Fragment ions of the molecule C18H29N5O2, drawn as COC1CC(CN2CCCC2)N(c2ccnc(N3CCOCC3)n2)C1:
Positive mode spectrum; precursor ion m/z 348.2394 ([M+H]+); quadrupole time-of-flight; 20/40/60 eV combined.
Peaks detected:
intense, >30%: 277.1661; 348.2396. moderate, 5-30%: 149.0827; 175.0978; 193.1088; 201.1137; 205.1087; 221.1035; 236.1265; 245.1399. faint, <5%: 191.0931; 207.1240.
CCS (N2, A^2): 181.9
